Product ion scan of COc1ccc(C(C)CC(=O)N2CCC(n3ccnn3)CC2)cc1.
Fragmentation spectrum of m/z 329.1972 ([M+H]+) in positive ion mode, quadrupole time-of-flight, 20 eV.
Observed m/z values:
High [> 30 %]	84.080	329.198	153.114	260.165	135.081
Low [≤ 5 %]	218.119
